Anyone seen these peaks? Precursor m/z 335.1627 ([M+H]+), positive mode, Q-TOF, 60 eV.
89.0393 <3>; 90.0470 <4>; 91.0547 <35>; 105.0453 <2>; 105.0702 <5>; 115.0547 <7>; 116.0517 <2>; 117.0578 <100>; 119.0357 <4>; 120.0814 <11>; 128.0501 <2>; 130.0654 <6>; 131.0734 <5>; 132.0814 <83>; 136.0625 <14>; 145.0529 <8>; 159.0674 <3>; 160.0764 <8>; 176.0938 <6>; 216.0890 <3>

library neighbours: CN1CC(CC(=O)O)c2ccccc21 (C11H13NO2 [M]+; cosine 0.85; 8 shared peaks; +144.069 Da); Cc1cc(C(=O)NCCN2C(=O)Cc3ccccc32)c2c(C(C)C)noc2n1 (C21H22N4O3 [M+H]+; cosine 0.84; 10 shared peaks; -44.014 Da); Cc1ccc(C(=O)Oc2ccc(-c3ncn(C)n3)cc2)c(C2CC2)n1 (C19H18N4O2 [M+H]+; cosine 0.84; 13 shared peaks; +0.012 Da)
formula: C18H18N6O
diagnostic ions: 136.0625 = protonated adenine, 120.0814 = phenylalanine immonium, 91.0547 = benzyl/tropylium
rdbe: 13
groups: lactam, benzene ring, imidazole, pyrimidine
smiles: CN1C(=O)C(Nc2ncnc3c2ncn3C2CC2)Cc2ccccc21
